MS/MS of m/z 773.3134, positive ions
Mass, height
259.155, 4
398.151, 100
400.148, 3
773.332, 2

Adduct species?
[2M+Na]+
Which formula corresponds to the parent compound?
C19H25N3O3S
Exercise: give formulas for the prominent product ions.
398.151 C19H25N3NaO3S+
MS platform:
Bruker timsTOF Pro 2
Energy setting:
stepped 20/40/60 eV
CCS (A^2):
283.4
